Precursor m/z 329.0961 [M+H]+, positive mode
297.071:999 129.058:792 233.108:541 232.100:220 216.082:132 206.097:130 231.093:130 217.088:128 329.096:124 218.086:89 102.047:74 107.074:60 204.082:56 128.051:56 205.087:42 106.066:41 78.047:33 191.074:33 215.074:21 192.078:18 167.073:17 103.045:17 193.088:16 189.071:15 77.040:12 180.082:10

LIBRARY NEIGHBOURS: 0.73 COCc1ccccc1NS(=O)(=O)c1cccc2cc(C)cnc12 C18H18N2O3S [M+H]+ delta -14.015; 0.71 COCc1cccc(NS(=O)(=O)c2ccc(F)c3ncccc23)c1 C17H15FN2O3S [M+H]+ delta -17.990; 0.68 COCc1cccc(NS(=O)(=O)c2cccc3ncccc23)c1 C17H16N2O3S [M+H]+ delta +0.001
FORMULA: C17H16N2O3S
FRAGMENTS: 297.071 C16H13N2O2S+; 129.058 C9H7N+; 102.047 C8H6+
NEUTRAL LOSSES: CH4O (methanol) to 297.071
SMILES: COCc1cccc(NS(=O)(=O)c2ccc3ncccc3c2)c1
INSTRUMENT: Bruker timsTOF Pro 2
COLLISION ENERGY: 20/40/60 eV combined
CCS: 174.8
